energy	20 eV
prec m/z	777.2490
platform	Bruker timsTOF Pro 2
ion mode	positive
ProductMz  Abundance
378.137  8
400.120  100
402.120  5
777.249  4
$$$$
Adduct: [2M+Na]+
Formula: C19H23NO5S
Precursor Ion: C38H46N2NaO10S2+
